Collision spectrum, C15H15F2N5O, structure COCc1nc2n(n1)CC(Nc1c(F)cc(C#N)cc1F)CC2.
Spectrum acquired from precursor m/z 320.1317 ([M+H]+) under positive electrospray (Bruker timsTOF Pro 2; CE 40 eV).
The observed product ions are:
strong (>30%): 167.0425 [C8H5F2N2+] 95.0612 122.0722 193.0582 [C10H7F2N2+] 244.0692 [C13H8F2N3+] 268.1004 110.0722 288.1065 [C14H12F2N5+] 204.0499
medium (5-30%): 173.0516 134.0722 135.0799
Ion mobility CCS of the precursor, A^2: 176.7
